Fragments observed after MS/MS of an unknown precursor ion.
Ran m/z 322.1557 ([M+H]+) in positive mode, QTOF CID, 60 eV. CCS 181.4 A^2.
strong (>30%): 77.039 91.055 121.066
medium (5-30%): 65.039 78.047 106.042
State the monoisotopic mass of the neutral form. 321.1477. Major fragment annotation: 121.066 C8H9O+, 91.055 C7H7+, 77.039 C6H5+. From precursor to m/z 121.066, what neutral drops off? C11H11N3O. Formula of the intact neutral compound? C19H19N3O2. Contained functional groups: methoxy, aniline nitrogen, benzene ring. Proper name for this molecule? 3-{[(3-methoxyphenyl)methyl]amino}-1-(3-methylphenyl)-1,2-dihydropyrazin-2-one. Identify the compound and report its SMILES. COc1cccc(CNc2nccn(-c3cccc(C)c3)c2=O)c1.
